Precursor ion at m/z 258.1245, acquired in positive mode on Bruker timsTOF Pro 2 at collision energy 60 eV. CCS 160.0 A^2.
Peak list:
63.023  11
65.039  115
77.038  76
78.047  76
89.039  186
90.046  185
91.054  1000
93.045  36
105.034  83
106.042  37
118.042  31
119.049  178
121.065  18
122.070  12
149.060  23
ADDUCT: [M+H]+
FRAGMENTS: 91.054 C7H7+; 90.046 C7H6+; 89.039 C7H5+
DIAGNOSTIC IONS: 105.034 = benzoyl; 91.054 = benzyl/tropylium; 77.038 = phenyl
FORMULA: C14H15N3O2
RDBE: 9
GROUPS: ester, methoxy, benzene ring, pyrimidine
SMILES: COC(=O)c1cccc(CNc2nccc(C)n2)c1
